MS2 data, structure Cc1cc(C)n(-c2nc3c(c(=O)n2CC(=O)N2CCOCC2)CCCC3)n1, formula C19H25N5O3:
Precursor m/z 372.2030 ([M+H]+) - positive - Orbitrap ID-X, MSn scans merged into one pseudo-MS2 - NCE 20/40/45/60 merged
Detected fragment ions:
42.0338 3 / 56.0494 20 / 58.0648 3 / 68.0494 9 / 70.0649 8 / 72.0806 3 / 79.0541 8 / 80.0494 3 / 82.0650 4 / 86.0596 14 / 100.0754 58 / 109.0759 88 / 128.0702 8 / 149.0707 3 / 227.1291 8 / 257.1396 100 / 285.1348 35 / 372.2024 89
